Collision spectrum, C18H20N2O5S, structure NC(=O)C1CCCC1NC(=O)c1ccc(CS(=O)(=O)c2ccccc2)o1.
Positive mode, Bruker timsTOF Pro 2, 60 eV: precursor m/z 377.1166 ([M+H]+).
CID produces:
strong (>30%): 95.050 [C6H7O+]
medium (5-30%): 65.039 [C5H5+] 67.054 [C5H7+] 94.066 [C6H8N+] 97.029 [C5H5O2+] 147.081
weak (<5%): 81.033 [C5H5O+] 91.055 108.021 [C6H4O2+] 124.038 [C6H6NO2+] 125.006 [C6H5OS+] 129.071
